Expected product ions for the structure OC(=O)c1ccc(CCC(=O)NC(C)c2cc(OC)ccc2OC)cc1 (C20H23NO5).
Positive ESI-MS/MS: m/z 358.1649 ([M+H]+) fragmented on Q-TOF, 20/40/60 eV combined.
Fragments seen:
[ion 165.092: 100, ion 150.068: 50, ion 135.081: 4, ion 135.045: 15, ion 120.058: 4, ion 105.070: 13, ion 103.055: 7, ion 79.055: 6, ion 77.039: 6]
